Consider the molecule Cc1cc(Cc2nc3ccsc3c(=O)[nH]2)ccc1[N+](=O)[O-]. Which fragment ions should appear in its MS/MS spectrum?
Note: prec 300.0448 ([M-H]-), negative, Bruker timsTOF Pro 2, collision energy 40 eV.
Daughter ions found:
Ion m/z	INTENSITY	annotation
121.9952	20.7	C5H2N2S-
129.0563	4.8
145.0552	23.3
149.9896	14.8	C6H2N2OS-
157.0400	4.4
175.0523	100.0
239.0307	3.0	C13H7N2OS-
240.0235	3.1	C12H6N3OS-
241.0456	2.4	C13H9N2OS-
254.0384	6.9	C13H8N3OS-
254.0512	25.7	C14H10N2OS-
254.0578	6.8
257.0390	8.0
269.0377	6.4	C14H9N2O2S-
282.0333	41.6	C14H8N3O2S-
300.0425	12.5	C14H10N3O3S-
